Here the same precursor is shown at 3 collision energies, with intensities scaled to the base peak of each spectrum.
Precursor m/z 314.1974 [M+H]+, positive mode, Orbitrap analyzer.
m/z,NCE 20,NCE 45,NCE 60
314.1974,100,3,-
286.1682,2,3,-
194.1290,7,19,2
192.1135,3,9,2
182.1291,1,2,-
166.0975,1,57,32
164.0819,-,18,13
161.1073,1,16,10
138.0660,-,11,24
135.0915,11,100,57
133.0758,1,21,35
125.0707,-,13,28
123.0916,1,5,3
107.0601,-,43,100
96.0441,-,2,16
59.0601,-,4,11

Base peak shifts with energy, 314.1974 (C17H24N5O+) first, then 107.0601 (C6H7N2+) at the top of the ramp.
FORMULA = C17H23N5O
SMILES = c1cccnc1N1CCCN(c2cc(OCC)nc(C)n2)CC1
